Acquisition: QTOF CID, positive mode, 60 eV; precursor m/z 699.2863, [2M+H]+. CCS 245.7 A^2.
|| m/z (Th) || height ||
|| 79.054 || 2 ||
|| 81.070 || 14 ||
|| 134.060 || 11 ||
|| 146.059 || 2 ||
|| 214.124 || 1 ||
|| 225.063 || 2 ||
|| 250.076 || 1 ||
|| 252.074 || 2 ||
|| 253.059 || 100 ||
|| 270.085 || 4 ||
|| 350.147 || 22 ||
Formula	C18H18F3N3O
Fragments	350.147 C18H19F3N3O+, 270.085 C12H11F3N3O+, 253.059 C12H8F3N2O+, 134.060 C8H8NO+, 81.070 C6H9+
Groups	amide, benzene ring, pyrrolidine, pyrazole, trifluoromethyl
Smiles	FC(F)(F)c1ccn(Cc2ccc(C(=O)N3CC4CC3(C)C4)cc2)n1
